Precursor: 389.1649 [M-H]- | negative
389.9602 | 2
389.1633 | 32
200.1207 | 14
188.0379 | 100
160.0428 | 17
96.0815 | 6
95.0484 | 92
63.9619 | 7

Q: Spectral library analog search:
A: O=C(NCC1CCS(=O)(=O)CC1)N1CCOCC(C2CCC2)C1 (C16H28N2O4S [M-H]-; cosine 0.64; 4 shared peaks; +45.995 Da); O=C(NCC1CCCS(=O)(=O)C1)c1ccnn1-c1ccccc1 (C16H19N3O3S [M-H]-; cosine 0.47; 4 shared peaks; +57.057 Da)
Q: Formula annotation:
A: C19H26N4O3S
Q: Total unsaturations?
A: 9
Q: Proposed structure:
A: Cc1cn(C(C)c2ccccc2)nc1NC(=O)NCC1CCS(=O)(=O)CC1
Q: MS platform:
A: Bruker timsTOF Pro 2
Q: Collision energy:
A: stepped 20/40/60 eV
Q: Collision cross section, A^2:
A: 201.5
